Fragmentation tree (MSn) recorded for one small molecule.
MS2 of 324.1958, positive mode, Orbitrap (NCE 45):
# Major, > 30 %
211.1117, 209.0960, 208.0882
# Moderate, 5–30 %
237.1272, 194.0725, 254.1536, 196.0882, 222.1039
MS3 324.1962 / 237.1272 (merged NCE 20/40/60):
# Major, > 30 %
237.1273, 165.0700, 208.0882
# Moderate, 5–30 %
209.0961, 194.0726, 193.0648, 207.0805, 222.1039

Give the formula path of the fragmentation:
C21H26NO2+, minus C4H9NO gives C17H17O+
Adduct: [M+H]+
Formula: C21H25NO2
Smiles: CCCC(=O)N1CCc2c(-c3ccc(OC)cc3)cccc2C1C
Name: 1-[5-(4-METHOXYPHENYL)-1-METHYL-1,2,3,4-TETRAHYDROISOQUINOLIN-2-YL]BUTAN-1-ONE
